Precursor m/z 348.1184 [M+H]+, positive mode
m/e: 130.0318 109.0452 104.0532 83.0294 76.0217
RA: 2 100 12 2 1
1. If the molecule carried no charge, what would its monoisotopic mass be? 347.1104
2. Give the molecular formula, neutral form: C17H18FN3O2S
3. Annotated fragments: 109.0452 C7H6F+; 104.0532 C4H10NS+
4. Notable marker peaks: 109.0452 = fluorobenzyl
5. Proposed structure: O=C(Nc1cccn(Cc2ccc(F)cc2)c1=O)N1CCSCC1
6. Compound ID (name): N-{1-[(4-fluorophenyl)methyl]-2-oxo-1,2-dihydropyridin-3-yl}thiomorpholine-4-carboxamide
7. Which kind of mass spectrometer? Bruker timsTOF Pro 2
8. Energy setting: 40 eV
9. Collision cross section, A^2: 184.1
